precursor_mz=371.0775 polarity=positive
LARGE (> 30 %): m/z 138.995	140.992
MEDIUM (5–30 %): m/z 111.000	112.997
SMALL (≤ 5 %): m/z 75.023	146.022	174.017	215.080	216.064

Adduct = [M+H]+
Neutral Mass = 370.0696
Formula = C17H14ClF3N2O2
Precursor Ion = C17H15ClF3N2O2+
Fragments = 138.995 C7H4ClO+; 111.000 C6H4Cl+
Smiles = O=C(CCCNC(=O)c1ccc(Cl)cc1)Nc1ccc(F)c(F)c1F
Name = 4-[(4-chlorophenyl)formamido]-N-(2,3,4-trifluorophenyl)butanamide
Instrument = Bruker timsTOF Pro 2
Collision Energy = 40 eV
Ccs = 186.7
